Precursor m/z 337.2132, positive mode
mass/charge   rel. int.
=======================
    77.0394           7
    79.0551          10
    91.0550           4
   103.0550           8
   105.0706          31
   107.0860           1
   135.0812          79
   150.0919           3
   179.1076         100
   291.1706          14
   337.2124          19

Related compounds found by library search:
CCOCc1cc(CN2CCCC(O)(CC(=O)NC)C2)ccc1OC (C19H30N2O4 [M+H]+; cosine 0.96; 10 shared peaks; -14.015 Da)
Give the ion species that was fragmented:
[M+H]+
Candidate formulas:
C21H27F3 (-1.7 ppm), C18H28N2O4 (+3.0 ppm), C11H25FN8O3 (+7.6 ppm); 25 CHNOPSFCl formulas within 10 ppm
Assigned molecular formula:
C18H28N2O4
What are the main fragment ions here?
291.1706 C16H23N2O3+, 179.1076 C11H15O2+, 135.0812 C9H11O+, 105.0706 C8H9+, 79.0551 C6H7+
Structure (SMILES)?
CCOCc1cc(CN2CCCC(O)(CC(N)=O)C2)ccc1OC
Which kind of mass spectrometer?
Bruker timsTOF Pro 2
Which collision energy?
stepped 20/40/60 eV
Collision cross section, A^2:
185.1
